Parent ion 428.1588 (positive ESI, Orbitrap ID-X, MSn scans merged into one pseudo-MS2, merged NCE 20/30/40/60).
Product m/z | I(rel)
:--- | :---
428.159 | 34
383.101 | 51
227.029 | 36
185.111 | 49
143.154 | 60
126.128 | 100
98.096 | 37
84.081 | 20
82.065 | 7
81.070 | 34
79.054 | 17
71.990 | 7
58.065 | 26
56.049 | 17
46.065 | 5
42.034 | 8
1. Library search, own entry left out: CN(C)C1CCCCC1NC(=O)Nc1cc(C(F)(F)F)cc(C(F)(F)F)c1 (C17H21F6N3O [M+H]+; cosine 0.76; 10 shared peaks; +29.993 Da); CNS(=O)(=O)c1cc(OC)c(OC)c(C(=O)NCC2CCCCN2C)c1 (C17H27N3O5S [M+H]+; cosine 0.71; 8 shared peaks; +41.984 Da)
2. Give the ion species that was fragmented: [M+H]+
3. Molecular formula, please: C18H23F6N3S
4. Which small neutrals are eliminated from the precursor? C2H7N (dimethylamine or ethylamine) to 383.101
5. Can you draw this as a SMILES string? C1CCC(N(C)C)C(NC(=S)NCc2cc(C(F)(F)F)cc(C(F)(F)F)c2)C1
6. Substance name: 1-(3,5-Bis(trifluoromethyl)benzyl)-3-((1S,2S)-2-(dimethylamino)cyclohexyl)thiourea
